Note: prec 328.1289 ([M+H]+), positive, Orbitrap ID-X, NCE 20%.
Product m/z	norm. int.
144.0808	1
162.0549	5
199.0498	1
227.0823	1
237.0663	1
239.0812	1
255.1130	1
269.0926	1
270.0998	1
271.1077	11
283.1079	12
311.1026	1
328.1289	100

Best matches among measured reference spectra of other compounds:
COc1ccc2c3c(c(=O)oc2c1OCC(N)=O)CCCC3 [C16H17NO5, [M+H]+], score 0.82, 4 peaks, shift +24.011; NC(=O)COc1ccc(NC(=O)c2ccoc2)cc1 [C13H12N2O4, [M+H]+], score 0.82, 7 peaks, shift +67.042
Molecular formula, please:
C17H17N3O4
Give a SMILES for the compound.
NC(=O)COc1ccc(NC(=O)c2cc(C3CC3)[nH]c(=O)c2)cc1
Proper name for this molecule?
N-[4-(carbamoylmethoxy)phenyl]-6-cyclopropyl-2-oxo-1,2-dihydropyridine-4-carboxamide
